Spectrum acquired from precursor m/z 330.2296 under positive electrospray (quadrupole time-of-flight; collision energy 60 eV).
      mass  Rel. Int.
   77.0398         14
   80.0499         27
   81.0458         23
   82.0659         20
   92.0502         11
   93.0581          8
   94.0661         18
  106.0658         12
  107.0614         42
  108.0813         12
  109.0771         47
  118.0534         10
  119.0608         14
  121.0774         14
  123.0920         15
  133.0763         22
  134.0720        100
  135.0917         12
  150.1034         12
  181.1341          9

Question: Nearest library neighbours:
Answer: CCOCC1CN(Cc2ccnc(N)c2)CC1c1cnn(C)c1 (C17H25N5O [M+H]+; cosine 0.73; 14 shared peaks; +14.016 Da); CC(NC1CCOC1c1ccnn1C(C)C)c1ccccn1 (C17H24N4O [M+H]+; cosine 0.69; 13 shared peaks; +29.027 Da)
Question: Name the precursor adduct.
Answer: [M+H]+
Question: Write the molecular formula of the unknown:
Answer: C18H27N5O
Question: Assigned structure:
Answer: CCn1cc(C2OCCCC2CNc2cn(C)nc2C2CC2)cn1
